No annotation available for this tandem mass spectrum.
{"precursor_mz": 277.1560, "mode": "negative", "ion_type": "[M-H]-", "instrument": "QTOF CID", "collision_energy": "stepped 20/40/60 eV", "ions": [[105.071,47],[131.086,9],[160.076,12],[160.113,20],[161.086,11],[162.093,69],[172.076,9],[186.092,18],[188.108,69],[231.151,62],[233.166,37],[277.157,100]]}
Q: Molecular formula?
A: C15H22N2O3
Q: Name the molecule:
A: 2-{N-[2-(dimethylamino)ethyl]-1-(2,5-dimethylphenyl)formamido}acetic acid
Q: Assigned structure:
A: Cc1ccc(C)c(C(=O)N(CCN(C)C)CC(=O)O)c1
